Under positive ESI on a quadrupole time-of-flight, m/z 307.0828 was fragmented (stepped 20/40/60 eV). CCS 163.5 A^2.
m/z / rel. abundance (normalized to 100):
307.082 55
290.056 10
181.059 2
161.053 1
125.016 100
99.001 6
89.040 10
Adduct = [M+H]+
Formula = C13H14ClF3N2O
Smiles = NC(=O)C1CN(Cc2cccc(Cl)c2)CC1C(F)(F)F
Name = (3S,4S)-1-[(3-chlorophenyl)methyl]-4-(trifluoromethyl)pyrrolidine-3-carboxamide
